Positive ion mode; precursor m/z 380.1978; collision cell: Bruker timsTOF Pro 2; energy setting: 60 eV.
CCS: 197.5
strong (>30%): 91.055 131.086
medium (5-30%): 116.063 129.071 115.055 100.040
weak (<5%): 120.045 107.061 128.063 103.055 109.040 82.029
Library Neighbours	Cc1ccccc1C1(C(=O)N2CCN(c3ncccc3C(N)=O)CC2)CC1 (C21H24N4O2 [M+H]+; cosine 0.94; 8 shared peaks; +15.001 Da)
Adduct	[M+H]+
Neutral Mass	379.1896
Formula	C22H25N3O3
Fragments	131.086 C10H11+, 129.071 C10H9+, 116.063 C9H8+, 115.055 C9H7+, 91.055 C7H7+
Diagnostic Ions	91.055 = benzyl/tropylium
Groups	amide; benzene ring; furan
Smiles	c12ccccc1CCC(N(CCC)C(=O)CCc1nc(-c3ccoc3)no1)C2
Name	3-[3-(furan-3-yl)-1,2,4-oxadiazol-5-yl]-N-propyl-N-(1,2,3,4-tetrahydronaphthalen-2-yl)propanamide
